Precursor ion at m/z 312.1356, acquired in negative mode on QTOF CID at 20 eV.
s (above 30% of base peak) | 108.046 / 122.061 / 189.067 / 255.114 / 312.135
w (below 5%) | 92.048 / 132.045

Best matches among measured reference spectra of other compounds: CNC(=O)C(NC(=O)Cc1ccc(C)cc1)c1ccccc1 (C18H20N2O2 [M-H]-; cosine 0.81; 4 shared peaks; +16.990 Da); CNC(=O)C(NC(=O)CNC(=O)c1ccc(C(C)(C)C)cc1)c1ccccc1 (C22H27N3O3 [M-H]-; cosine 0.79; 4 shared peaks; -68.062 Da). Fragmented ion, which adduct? [M-H]-. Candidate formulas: C17H19N3O3 (+0.8 ppm), C12H22F3N3OS (-2.2 ppm), C9H23N5O5S (+2.8 ppm), C11H21F2N3O5 (-6.5 ppm), C9H20FN5O6 (+9.9 ppm); 36 CHNOPSFCl formulas within 10 ppm. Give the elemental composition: C17H19N3O3. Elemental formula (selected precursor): C17H18N3O3-. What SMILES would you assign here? CNC(=O)C(NC(=O)Cn1ccc(C)cc1=O)c1ccccc1.
